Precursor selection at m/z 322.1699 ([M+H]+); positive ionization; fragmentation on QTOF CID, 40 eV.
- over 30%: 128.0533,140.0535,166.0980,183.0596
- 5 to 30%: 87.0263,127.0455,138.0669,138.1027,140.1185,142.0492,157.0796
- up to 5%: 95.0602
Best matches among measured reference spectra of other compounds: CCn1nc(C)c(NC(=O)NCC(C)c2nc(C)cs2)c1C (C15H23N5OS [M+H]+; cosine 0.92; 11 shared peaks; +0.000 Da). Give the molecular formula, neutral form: C15H23N5OS. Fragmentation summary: 166.0980 C8H12N3O+, 140.0535 C7H10NS+, 128.0533 C6H10NS+. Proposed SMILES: c1(C)nn(CC)c(C)c1NC(=O)NCCc1nc(C)c(C)s1. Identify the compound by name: 1-[2-(4,5-dimethyl-1,3-thiazol-2-yl)ethyl]-3-(1-ethyl-3,5-dimethyl-1H-pyrazol-4-yl)urea.
